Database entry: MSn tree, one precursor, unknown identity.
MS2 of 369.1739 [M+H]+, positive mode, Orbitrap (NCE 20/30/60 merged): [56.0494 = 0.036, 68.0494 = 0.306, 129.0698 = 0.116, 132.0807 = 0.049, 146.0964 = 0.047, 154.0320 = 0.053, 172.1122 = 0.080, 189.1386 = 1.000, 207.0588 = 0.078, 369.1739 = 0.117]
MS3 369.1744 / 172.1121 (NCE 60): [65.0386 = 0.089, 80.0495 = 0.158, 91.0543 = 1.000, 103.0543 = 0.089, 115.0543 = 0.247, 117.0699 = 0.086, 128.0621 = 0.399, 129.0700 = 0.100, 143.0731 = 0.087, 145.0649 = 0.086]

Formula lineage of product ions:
C20H25N4OS+, minus C8H11N3OS gives C12H14N+
Formula: C20H24N4OS
Smiles: c1(=O)[nH]c(C(C)N2CC(N)C(c3ccccc3)C2)nc2sc(C)c(C)c12
